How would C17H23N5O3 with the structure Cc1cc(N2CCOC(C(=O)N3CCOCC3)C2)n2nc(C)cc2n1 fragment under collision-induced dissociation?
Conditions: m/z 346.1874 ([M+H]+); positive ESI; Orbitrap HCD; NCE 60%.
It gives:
strong (>30%): 70.029 [C3H4NO+] 148.087 [C8H10N3+] 162.103 175.098 [C9H11N4+] 189.113 [C10H13N4+] 217.108 [C11H13N4O+] 231.124 [C12H15N4O+] 346.187 [C17H24N5O3+]
medium (5-30%): 107.060 [C6H7N2+] 121.076 [C7H9N2+] 162.090 [C8H10N4+] 188.082 [C10H10N3O+] 190.098 [C10H12N3O+] 191.105 192.113 204.113 [C11H14N3O+]
